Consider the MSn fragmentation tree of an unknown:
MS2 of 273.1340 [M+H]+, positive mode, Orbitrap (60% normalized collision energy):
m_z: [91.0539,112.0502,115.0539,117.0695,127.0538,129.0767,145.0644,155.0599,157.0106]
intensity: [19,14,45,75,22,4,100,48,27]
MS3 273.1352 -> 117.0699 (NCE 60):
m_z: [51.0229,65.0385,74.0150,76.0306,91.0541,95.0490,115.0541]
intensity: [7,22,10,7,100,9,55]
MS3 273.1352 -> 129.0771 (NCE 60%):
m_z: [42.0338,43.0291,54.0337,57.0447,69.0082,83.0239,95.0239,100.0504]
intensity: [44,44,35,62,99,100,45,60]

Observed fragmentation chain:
C14H17N4O2+ -(C5H8N4O2)-> C9H9+
C14H17N4O2+ -(C10H8O)-> C4H9N4O+
Identify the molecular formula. C14H16N4O2. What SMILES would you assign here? O=C(NCCc1n[nH]c(=O)[nH]1)C1CC1c1ccccc1.
